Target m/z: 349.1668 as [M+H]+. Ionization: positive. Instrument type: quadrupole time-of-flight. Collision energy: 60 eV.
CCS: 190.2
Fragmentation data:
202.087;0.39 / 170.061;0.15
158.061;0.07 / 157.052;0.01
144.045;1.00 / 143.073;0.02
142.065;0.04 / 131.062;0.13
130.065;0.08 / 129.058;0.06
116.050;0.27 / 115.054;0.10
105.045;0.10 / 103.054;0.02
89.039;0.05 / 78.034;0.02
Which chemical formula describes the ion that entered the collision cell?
C20H21N4O2+
Which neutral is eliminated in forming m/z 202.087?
C8H9N3
Elemental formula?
C20H20N4O2
RDB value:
13
Functional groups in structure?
amide; methoxy; benzene ring; pyridine; indole; imidazole
What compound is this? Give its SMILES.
COCCn1cc(C(=O)NCc2cn3ccccc3n2)c2ccccc21
Molecule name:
N-({imidazo[1,2-a]pyridin-2-yl}methyl)-1-(2-methoxyethyl)-1H-indole-3-carboxamide
